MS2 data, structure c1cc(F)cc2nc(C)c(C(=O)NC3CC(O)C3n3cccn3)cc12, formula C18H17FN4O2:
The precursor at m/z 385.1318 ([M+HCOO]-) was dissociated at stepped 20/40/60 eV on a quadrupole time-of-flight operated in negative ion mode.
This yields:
135.056 3 C7H7N2O-
160.057 11 C10H7FN-
203.062 15 C11H8FN2O-
213.048 4 C12H6FN2O-
214.055 11
229.079 9 C13H10FN2O-
253.078 3 C15H10FN2O-
321.115 18 C18H14FN4O-
339.126 100 C18H16FN4O2-
Collision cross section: 253.3
